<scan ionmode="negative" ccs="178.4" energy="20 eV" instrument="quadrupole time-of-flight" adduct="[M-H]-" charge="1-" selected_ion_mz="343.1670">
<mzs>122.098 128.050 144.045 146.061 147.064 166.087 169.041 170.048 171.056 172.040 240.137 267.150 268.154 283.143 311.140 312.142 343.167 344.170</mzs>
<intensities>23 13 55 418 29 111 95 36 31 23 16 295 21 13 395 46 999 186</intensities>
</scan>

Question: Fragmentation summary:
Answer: 311.140 C18H19N2O3-; 267.150 C17H19N2O-; 171.056 C10H7N2O-; 169.041 C10H5N2O-; 166.087 C9H12NO2-; 146.061 C9H8NO-; 144.045 C9H6NO-
Question: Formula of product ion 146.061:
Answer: C9H8NO-
Question: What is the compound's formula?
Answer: C19H24N2O4
Question: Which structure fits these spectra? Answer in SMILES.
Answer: C1CCCCC(NC(=O)CC2C(=O)Nc3ccccc32)(C(=O)OC)C1
